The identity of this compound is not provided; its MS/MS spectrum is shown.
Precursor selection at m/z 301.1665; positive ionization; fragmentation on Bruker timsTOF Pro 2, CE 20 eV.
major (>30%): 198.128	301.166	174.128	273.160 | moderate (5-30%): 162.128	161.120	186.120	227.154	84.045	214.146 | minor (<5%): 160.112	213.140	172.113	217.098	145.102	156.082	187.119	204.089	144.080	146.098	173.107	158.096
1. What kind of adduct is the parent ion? [M+H]+
2. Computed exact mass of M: 300.1586
3. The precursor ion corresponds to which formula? C16H21N4O2+
4. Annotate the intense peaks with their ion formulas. 174.128 C12H16N+, 162.128 C11H16N+, 161.120 C11H15N+
5. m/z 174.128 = C12H16N+
6. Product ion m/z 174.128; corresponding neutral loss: C4H5N3O2
7. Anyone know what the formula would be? C16H20N4O2
8. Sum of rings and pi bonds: 9
9. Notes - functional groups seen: carboxylic acid; aniline nitrogen; benzene ring
10. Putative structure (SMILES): CC1CCCN(Cc2cn(CC(=O)O)nn2)c2ccccc21
